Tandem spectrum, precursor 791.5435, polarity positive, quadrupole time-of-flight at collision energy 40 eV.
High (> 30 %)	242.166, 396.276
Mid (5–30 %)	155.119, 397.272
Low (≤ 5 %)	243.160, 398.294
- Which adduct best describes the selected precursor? [2M+H]+
- Empirical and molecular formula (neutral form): C23H33N5O
- Write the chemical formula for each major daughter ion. 396.276 C23H34N5O+; 242.166 C15H20N3+; 155.119 C8H15N2O+
- 2D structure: CC1(C)Cc2c(cnn2-c2ccccc2)CN(C(=O)NCCC2CCC(N)C2)C1
- Compound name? N-[2-(3-aminocyclopentyl)ethyl]-7,7-dimethyl-1-phenyl-1H,4H,5H,6H,7H,8H-pyrazolo[4,3-c]azepine-5-carboxamide
